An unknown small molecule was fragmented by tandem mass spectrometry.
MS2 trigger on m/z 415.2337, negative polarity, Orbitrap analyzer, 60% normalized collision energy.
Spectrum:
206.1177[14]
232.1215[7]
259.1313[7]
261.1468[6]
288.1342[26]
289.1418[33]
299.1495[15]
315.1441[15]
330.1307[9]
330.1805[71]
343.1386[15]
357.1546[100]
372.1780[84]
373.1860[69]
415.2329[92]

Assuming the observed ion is [M-H]-, M is 415.2337 + 1.0073 = 416.2410 Da.
Only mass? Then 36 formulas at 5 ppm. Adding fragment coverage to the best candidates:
C17H33ClN8O2 -1.3 ppm, 97%
C14H36N6O6S -1.7 ppm, 94%
C22H32N4O4 -3.3 ppm, 99%
C13H34FN8O4P -3.6 ppm, 92%
C15H32N10O2S -5.0 ppm, 98%
Result: C22H32N4O4 (-3.3 ppm, RDBE 9). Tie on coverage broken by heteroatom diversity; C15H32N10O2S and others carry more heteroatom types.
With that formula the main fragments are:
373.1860 C19H25N4O4-, loss of propene (C3H6)
372.1780 C19H24N4O4-, loss of C3H7
357.1546 C18H21N4O4-, loss of C4H10
343.1386 C17H19N4O4-, loss of C5H12
299.1495 C16H19N4O2-, loss of C6H12O2
Structure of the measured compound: Tonapofylline, C22H32N4O4, CCCn1c(=O)c2[nH]c(C34CCC(CCC(=O)O)(CC3)CC4)nc2n(CCC)c1=O.
State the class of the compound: Purines and purine derivatives
